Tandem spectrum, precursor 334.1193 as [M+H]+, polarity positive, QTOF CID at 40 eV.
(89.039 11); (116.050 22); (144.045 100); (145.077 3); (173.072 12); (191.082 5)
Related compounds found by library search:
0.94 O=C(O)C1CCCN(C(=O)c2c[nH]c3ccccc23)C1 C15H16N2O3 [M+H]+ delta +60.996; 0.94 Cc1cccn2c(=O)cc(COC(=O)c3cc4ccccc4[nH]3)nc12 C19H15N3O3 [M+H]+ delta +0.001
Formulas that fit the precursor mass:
C12H20F4NO3P (+1.0 ppm), C19H15N3O3 (+2.0 ppm), C11H16F5N3O3 (+2.5 ppm), C17H17F2N3S (+2.7 ppm), C7H15F4N9S (+3.9 ppm); 68 CHNOPSFCl formulas within 10 ppm
Proposed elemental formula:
C19H15N3O3
Functional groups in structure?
ester; benzene ring; pyridine; indole; pyrimidine
Give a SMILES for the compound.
Cc1cccc2nc(COC(=O)c3cc4ccccc4[nH]3)cc(=O)n12
